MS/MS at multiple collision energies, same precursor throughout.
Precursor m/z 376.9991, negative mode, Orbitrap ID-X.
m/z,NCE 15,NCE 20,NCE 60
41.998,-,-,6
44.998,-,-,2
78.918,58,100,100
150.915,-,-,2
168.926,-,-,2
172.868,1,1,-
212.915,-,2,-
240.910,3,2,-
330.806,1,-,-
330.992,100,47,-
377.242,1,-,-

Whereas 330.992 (C11H12BrN2O5-) is the most intense fragment under gentle conditions, 78.918 (Br-) prevails under harsh ones.
Q: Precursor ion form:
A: [M+HCOO]-
Q: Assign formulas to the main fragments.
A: 330.992 C11H12BrN2O5-; 78.918 Br-
Q: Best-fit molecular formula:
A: C11H13BrN2O5
Q: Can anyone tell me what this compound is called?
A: Brivudine
Q: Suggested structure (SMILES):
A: O=c1[nH]c(=O)n(C2CC(O)C(CO)O2)cc1C=CBr
